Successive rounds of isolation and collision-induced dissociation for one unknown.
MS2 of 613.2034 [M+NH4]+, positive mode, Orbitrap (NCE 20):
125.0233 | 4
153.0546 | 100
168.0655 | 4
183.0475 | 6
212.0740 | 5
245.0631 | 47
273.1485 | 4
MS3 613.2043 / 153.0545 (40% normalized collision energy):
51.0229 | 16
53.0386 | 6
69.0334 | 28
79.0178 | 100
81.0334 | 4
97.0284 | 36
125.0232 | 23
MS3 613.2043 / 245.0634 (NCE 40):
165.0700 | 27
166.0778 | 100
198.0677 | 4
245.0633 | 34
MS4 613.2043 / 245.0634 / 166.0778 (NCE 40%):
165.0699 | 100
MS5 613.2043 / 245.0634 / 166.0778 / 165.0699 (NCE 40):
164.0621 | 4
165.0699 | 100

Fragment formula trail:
C31H37N2O7S2+, minus C23H28N2O4S2 gives C8H9O3+
C31H37N2O7S2+, minus C17H24N2O5S gives C14H13O2S+, minus CH3O2S gives C13H10+, minus H gives C13H9+
Question: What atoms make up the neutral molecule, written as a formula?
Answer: C31H33NO7S2
Question: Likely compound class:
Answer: Benzene and substituted derivatives / Biphenyls and derivatives
Question: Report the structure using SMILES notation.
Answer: CCOC(=O)c1ccc(CN(Cc2ccc(-c3cccc(S(C)(=O)=O)c3)cc2)S(=O)(=O)c2c(C)cc(C)cc2C)o1
